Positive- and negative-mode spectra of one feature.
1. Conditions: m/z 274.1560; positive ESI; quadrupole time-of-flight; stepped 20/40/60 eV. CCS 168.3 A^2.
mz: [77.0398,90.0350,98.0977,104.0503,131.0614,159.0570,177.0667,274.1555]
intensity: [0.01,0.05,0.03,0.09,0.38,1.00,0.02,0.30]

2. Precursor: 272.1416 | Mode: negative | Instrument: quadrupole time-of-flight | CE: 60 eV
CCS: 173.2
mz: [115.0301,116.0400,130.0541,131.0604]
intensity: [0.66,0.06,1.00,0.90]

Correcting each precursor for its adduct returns 273.1487 from 274.1560 as [M+H]+; 273.1489 from 272.1416 as [M-H]-.
Chemical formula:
C15H19N3O2
Note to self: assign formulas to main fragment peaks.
from the [M+H]+ precursor, 159.0570 C9H7N2O+; 131.0614 C8H7N2+; 104.0503 C7H6N+; 90.0350 C6H4N+
Give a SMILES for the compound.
Cc1nc2c(C(=O)N3CCC(CO)CC3)cccc2[nH]1
Which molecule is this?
[1-(2-methyl-1H-1,3-benzodiazole-4-carbonyl)piperidin-4-yl]methanol
